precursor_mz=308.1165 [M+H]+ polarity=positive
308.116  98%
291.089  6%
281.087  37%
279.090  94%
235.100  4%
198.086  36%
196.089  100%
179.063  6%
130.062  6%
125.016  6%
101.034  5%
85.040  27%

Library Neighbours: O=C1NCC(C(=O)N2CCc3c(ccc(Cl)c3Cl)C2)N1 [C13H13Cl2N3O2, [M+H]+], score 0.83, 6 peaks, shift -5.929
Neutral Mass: 307.1088
Candidate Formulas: C15H18ClN3O2 (+1.5 ppm), C11H16F3N5S (+4.5 ppm), C8H15ClFN9O (+6.5 ppm); 41 CHNOPSFCl formulas within 10 ppm
Formula: C15H18ClN3O2
Precursor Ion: C15H19ClN3O2+
Fragments: 279.090 C14H16ClN2O2+; 196.089 C11H15ClN+; 85.040 C3H5N2O+
Diagnostic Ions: 125.016 = chlorobenzyl
Rdbe: 8
Smiles: O=C1NCC(C(=O)N2CCCC2Cc2ccccc2Cl)N1
Instrument: Bruker timsTOF Pro 2
Collision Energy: 20 eV
Ccs: 166.3
